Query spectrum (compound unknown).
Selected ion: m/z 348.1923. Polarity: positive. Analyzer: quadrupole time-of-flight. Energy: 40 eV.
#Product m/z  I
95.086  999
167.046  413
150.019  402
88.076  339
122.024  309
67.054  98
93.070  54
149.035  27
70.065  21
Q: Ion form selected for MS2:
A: [M+H]+
Q: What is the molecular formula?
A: C18H25N3O4
Q: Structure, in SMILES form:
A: CC(NC(=O)c1ccc(C(=O)O)cn1)C1(N2CCOCC2)CCCC1
